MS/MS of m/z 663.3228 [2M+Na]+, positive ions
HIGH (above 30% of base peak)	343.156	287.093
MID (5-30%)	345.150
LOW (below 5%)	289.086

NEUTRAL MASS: 320.1671
FORMULA: C16H24N4OS
PRECURSOR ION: C32H48N8NaO2S2+
SMILES: Cc1csc(CNC(=O)c2cc(C(C)C)n(C(C)(C)C)n2)n1
INSTRUMENT: Bruker timsTOF Pro 2
COLLISION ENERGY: 60 eV
CCS: 271.9
